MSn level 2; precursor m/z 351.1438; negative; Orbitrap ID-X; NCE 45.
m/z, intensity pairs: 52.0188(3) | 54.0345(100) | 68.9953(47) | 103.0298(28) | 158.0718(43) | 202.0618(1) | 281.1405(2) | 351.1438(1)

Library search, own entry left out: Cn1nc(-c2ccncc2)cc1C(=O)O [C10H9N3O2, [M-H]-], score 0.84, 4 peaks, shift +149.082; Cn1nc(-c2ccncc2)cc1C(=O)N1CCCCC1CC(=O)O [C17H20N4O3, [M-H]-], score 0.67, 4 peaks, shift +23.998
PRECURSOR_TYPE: [M-H]-
What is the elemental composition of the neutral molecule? C17H19F3N4O
Annotated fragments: 158.0718 C9H8N3-; 68.9953 CF3-
Enter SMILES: FC(F)(F)C1(NC(=O)c2cc(-c3cccnc3)nn2C)CCCCC1
